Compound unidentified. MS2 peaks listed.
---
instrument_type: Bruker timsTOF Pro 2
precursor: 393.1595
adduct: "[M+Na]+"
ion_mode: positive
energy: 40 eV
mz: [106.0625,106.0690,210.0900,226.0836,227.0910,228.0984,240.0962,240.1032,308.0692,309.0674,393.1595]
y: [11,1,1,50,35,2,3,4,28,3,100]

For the [M+Na]+ case the neutral comes to 393.1595 - 22.9892 = 370.1703 Da.
Taking C21H23FN2O3 from the 72 candidates at 10 ppm (+2.7 ppm error, RDBE 11).
Formulas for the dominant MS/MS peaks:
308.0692 C16H12FNNaO3+, loss of piperidine (C5H11N)
227.0910 C12H14NNaO2+, loss of C9H9FNO
226.0836 C12H13NNaO2+, loss of C9H10FNO
106.0625 C5H9NNa+, loss of C16H14FNO3
Annotated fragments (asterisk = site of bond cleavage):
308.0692 *C(=O)c1ccccc1OCC(=O)NCc1ccc(F)cc1
227.0910 *Oc1ccccc1C(=O)N1CCCCC1
226.0836 *Oc1ccccc1C(=O)N1CCCCC1
106.0625 *N1CCCCC1
Compound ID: N-[(4-fluorophenyl)methyl]-2-[2-(piperidine-1-carbonyl)phenoxy]acetamide; molecular formula C21H23FN2O3; SMILES O=C(COc1ccccc1C(=O)N1CCCCC1)NCc1ccc(F)cc1
